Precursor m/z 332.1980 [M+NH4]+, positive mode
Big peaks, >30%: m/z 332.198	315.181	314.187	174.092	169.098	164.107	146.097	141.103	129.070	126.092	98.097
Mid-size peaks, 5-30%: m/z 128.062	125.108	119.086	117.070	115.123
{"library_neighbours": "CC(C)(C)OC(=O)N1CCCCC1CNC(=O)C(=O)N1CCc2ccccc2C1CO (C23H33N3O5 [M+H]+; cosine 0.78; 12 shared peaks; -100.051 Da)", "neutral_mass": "314.1630", "candidate_formulas": "C13H25F3N2OS (+0.7 ppm), C18H22N2O3 (+3.6 ppm), C13H20F2N6O (-7.9 ppm); 35 CHNOPSFCl formulas within 10 ppm", "formula": "C18H22N2O3", "precursor_ion": "C18H26N3O3+", "fragments": "174.092 C11H12NO+, 146.097 C10H12N+, 98.097 C6H12N+", "smiles": "COc1ccc(C(=O)N2CCCC3C(=O)NCC32)cc1C1CC1", "instrument": "Bruker timsTOF Pro 2", "collision_energy": "stepped 20/40/60 eV", "ccs": "182.0"}
